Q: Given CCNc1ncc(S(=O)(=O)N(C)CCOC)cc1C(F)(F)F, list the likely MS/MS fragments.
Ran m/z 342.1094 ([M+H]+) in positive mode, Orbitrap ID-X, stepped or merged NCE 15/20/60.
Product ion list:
strong (>30%): 44.0495 [C2H6N+] 58.0651 [C3H8N+] 253.0254 [C8H8F3N2O2S+] 342.1093 [C12H19F3N3O3S+]
medium (5-30%): 87.0679 [C4H9NO+] 88.0756 [C4H10NO+] 121.0760 [C7H9N2+] 123.0352 134.0271 [C4H8NO2S+] 137.0510 141.0259 [C6H3F2N2+] 143.0415 [C6H5F2N2+] 149.0321 152.0376 [C4H10NO3S+] 162.0399 177.0636 [C7H8F3N2+] 190.0714 205.0586 207.0742 310.0834 [C11H15F3N3O2S+]
